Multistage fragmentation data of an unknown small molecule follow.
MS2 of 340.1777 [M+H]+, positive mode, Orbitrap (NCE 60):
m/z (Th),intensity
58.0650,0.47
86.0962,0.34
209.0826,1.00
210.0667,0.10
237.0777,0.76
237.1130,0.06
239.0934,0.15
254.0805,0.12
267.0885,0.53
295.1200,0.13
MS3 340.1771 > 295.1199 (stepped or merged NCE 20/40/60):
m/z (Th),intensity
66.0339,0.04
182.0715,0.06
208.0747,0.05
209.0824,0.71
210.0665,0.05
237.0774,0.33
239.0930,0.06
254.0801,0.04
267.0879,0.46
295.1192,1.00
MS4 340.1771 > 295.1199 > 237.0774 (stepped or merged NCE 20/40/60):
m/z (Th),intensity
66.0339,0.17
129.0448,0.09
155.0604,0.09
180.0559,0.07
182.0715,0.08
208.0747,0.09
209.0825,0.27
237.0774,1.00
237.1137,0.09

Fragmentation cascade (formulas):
C18H22N5O2+ -(C2H7N)-> C16H15N4O2+ -(C3H6O)-> C13H9N4O+
- Give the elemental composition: C18H21N5O2
- Any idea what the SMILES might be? CN(C)CCCNc1ccn2ncc(-c3ccc4c(c3)OCO4)c2n1
- Molecule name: RET-IN-3
